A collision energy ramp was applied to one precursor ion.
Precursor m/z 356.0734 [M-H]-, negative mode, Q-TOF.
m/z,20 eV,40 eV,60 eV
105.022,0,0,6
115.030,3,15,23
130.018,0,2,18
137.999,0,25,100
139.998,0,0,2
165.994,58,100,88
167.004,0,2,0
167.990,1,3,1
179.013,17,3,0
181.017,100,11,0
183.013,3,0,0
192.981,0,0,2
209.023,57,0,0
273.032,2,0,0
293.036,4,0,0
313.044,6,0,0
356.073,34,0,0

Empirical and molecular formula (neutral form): C14H14ClF2N5O2. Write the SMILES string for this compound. COc1cc(-n2cnnn2)c(Cl)cc1C(=O)NC1CCCC1(F)F.
